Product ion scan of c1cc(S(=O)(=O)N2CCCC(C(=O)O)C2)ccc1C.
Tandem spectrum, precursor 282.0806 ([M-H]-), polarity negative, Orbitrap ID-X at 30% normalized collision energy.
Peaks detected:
155.0165  14,
170.0274  11,
238.0897  100
